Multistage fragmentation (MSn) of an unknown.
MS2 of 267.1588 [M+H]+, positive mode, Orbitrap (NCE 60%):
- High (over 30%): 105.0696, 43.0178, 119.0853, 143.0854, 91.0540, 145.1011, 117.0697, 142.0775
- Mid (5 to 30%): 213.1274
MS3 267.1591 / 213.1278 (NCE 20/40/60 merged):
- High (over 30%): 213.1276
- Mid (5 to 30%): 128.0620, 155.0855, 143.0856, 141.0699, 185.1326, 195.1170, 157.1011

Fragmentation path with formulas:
C15H23O4+, minus H6O3 gives C15H17O+
Q: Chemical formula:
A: C15H22O4
Q: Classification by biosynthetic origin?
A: Terpenoids / Sesquiterpenoids / Guaiane sesquiterpenoids
Q: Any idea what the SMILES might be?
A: CC1=C2CC3C(CCC3(C)O)C(C)(O)CC2OC1=O
Q: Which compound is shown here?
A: Zedoalactone c
